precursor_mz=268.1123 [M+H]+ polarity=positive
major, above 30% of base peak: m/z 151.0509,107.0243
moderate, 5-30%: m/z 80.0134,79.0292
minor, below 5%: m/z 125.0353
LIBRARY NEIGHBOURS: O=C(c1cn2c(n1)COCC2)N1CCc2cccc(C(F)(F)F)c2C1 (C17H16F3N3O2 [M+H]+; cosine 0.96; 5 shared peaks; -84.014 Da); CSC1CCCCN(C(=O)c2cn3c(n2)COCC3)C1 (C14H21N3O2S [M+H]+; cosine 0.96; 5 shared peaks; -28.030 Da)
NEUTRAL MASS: 267.1041
CANDIDATE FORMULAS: C12H14F5N (+1.4 ppm), C9H15F6NO (-2.8 ppm), C12H17N3O2S (+3.3 ppm), C11H22ClNO2S (-3.6 ppm), C10H19FNO4P (+5.4 ppm); 20 CHNOPSFCl formulas within 10 ppm
FORMULA: C12H17N3O2S
PRECURSOR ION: C12H18N3O2S+
FRAGMENTS: 151.0509 C7H7N2O2+, 107.0243 C5H3N2O+, 79.0292 C4H3N2+
SMILES: CSC1CCN(C(=O)c2cn3c(n2)COCC3)C1
NAME: 1-{5H,6H,8H-imidazo[2,1-c][1,4]oxazine-2-carbonyl}-3-(methylsulfanyl)pyrrolidine
INSTRUMENT: Bruker timsTOF Pro 2
COLLISION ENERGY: 60 eV
CCS: 160.6
